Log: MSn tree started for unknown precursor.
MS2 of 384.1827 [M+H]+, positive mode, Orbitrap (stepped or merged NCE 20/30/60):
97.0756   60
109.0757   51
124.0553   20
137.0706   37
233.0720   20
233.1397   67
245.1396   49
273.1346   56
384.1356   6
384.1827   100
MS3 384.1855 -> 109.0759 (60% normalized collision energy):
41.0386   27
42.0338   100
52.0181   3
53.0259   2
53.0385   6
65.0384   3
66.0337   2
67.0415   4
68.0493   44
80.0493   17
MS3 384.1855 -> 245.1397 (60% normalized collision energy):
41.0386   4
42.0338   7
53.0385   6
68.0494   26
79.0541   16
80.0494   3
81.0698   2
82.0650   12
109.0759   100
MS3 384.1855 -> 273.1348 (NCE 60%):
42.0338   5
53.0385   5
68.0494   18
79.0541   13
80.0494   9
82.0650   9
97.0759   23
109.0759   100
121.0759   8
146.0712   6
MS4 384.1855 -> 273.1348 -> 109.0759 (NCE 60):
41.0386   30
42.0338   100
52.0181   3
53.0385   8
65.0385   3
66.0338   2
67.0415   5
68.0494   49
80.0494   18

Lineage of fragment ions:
C20H23FN5O2+ -(C14H14FN3O2)-> C6H9N2+
C20H23FN5O2+ -(C7H6FNO)-> C13H17N4O+
C20H23FN5O2+ -(C6H6FN)-> C14H17N4O2+ -(C8H8N2O2)-> C6H9N2+
Question: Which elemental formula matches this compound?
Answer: C20H22FN5O2
Question: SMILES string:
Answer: CCCc1cc(=O)n(CC(=O)Nc2cccc(F)c2)c(-n2nc(C)cc2C)n1
